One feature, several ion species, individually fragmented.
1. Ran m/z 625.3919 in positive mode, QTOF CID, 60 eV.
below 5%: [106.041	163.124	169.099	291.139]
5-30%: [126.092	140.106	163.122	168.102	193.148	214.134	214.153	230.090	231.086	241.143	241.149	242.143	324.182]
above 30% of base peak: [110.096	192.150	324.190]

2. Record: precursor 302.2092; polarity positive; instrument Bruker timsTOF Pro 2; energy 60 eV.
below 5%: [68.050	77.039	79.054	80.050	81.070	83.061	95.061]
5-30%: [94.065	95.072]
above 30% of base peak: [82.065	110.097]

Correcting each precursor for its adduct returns 301.2013 from 625.3919 as [2M+Na]+; 301.2019 from 302.2092 as [M+H]+.
formula	C15H23N7
fragments	from the [2M+Na]+ precursor, 192.150 C11H18N3+; 163.124 C10H15N2+; 106.041 C5H4N3+
smiles	Cc1cnn(CC2CCCCN2Cc2nnnn2C2CC2)c1
name	1-[(1-cyclopropyl-1H-1,2,3,4-tetrazol-5-yl)methyl]-2-[(4-methyl-1H-pyrazol-1-yl)methyl]piperidine
